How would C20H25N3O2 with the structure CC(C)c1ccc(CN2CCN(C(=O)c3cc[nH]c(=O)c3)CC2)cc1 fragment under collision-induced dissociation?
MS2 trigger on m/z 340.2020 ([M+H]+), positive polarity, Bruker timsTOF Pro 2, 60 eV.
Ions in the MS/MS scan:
105.070:100 117.070:42 91.055:36 118.078:31 133.102:27 79.055:12 115.055:11 103.055:11
